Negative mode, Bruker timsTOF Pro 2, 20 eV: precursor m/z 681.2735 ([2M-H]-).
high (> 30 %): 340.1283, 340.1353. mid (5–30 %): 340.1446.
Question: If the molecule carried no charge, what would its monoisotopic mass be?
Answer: 341.1409
Question: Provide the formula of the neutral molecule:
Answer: C15H23N3O4S
